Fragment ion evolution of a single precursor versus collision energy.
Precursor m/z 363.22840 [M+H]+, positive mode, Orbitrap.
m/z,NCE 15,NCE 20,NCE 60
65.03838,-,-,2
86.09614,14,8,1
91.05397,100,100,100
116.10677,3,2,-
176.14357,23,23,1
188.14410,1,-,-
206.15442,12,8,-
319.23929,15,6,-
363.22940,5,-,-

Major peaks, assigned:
319.23929 C19H31N2O2+; 206.15442 C13H20NO+; 176.14357 C12H18N+; 91.05397 C7H7+; 86.09614 C5H12N+
Suggest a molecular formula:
C20H30N2O4
Common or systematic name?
calpeptin
Identify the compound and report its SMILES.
CCCCC(C=O)NC(=O)C(CC(C)C)NC(=O)OCc1ccccc1
